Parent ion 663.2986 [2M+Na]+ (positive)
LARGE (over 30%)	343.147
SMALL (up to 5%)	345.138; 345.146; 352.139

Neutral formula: C17H24N2O2S. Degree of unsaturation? 7. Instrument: Bruker timsTOF Pro 2. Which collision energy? stepped 20/40/60 eV. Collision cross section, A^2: 256.6.
